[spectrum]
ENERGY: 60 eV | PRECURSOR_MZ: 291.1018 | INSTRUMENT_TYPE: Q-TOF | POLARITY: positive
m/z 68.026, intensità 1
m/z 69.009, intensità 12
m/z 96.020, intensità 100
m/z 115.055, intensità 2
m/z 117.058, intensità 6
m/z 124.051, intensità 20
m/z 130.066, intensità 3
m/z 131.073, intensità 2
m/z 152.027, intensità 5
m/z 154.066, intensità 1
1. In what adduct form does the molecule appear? [M+H]+
2. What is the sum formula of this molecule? C14H15ClN4O
3. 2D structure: CCn1ncc(C(=O)N2c3ccc(Cl)cc3CC2C)n1
